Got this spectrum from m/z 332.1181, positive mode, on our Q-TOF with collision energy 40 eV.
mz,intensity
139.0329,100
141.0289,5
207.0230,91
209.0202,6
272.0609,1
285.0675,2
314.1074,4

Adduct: [M+H]+
Formula: C15H17N5O2S
Name: 2,3-dimethyl-5-oxo-N-(5-propyl-1H-pyrazol-3-yl)-5H-[1,3]thiazolo[3,2-a]pyrimidine-6-carboxamide
Smiles: CCCc1cc(NC(=O)c2cnc3sc(C)c(C)n3c2=O)n[nH]1
